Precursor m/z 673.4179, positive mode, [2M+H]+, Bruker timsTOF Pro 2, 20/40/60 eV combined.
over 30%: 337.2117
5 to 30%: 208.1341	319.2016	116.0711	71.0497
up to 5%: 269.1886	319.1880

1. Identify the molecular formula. C18H28N2O4
2. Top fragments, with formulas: 337.2117 C18H29N2O4+, 319.2016 C18H27N2O3+, 208.1341 C12H18NO2+, 116.0711 C5H10NO2+, 71.0497 C4H7O+
3. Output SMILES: O=C(NC1CCC2(CC1)CN(C(=O)C1CC1)CCO2)C1CCCO1
